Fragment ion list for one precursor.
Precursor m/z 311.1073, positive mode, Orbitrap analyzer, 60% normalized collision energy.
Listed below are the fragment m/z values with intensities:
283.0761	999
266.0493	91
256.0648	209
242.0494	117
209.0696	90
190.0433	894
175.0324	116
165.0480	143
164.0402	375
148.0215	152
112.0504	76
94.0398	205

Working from [M+H]+: M = 311.1073 - 1.0073 = 310.1000 Da.
Filtering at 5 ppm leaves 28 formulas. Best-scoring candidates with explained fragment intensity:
C15H14N6S -0.1 ppm, 98%
C7H15F5N6S +0.4 ppm, 89%
C14H16ClFN4O +1.1 ppm, 93%
Alternative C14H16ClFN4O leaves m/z 148.0215 unexplained; C15H14N6S annotates it as C8H6NS+.
Assigned: C15H14N6S; ppm error -0.1; rings + double bonds 12.
My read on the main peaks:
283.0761 C13H11N6S+, loss of ethylene (C2H4)
266.0493 C13H8N5S+, loss of C2H7N
165.0480 C8H9N2S+, loss of C7H6N4
164.0402 C8H8N2S+, loss of C7H7N4
148.0215 C8H6NS+, loss of C7H9N5
Which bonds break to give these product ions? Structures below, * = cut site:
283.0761 *n1cnc2c(Nc3ccc4sc(C)nc4c3)ncnc21
165.0480 *Nc1ccc2sc(C)nc2c1
164.0402 *Nc1ccc2sc(C)nc2c1
148.0215 *c1ccc2sc(C)nc2c1
What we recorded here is 9-ethyl-N-(2-methyl-1,3-benzothiazol-5-yl)-9H-purin-6-amine, with formula C15H14N6S and SMILES CCn1cnc2c(Nc3ccc4sc(C)nc4c3)ncnc21.
